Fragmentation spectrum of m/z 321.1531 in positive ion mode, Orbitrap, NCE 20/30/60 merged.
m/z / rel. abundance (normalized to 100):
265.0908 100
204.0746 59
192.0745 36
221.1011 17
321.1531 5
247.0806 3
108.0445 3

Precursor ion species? [M+H]+. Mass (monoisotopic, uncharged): 320.1460. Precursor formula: C13H20F3N4O2+. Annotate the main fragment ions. 265.0908 C9H12F3N4O2+, 221.1011 C8H12F3N4+, 204.0746 C8H9F3N3+, 192.0745 C7H9F3N3+. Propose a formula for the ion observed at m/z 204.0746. C8H9F3N3+. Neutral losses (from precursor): C4H8 (butene) to 265.0908; C5H8O2 (C5H8O2 (Boc group as isobutene + CO2)) to 221.1011. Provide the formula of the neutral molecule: C13H19F3N4O2. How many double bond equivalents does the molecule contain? 5. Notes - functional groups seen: carbamate, trifluoromethyl. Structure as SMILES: CC(C)(C)OC(=O)NCc1nnc2n1CC(C(F)(F)F)CC2.
